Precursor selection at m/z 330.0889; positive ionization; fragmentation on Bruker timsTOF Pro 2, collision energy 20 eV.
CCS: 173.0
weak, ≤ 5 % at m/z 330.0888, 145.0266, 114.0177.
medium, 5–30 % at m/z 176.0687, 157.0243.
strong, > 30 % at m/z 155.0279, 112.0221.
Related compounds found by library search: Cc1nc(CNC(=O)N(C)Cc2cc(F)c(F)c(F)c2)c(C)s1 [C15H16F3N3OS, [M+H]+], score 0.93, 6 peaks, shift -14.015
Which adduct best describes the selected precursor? [M+H]+
Possible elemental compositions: C14H14F3N3OS (+2.0 ppm), C13H16ClF4NO2 (+3.2 ppm), C12H21Cl2NO5 (+5.9 ppm), C11H21ClNO6P (+6.4 ppm), C13H12N7O2P (+7.9 ppm); 71 CHNOPSFCl formulas within 10 ppm
Composition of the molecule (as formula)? C14H14F3N3OS
Product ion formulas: 176.0687 C8H9F3N+, 155.0279 C6H7N2OS+, 145.0266 C7H4F3+
Structure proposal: Cc1cnc(CNC(=O)N(C)Cc2cc(F)c(F)c(F)c2)s1
